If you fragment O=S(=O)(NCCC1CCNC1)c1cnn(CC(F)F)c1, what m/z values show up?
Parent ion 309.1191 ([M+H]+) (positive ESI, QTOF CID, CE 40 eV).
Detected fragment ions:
High, over 30%	195.004 [C5H5F2N2O2S+]
Mid, 5 to 30%	92.031 / 96.081 [C6H10N+] / 98.097 [C6H12N+] / 292.093 [C11H16F2N3O2S+]
Low, up to 5%	97.088 [C6H11N+] / 224.031 [C6H8F2N3O2S+]
CCS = 170.2
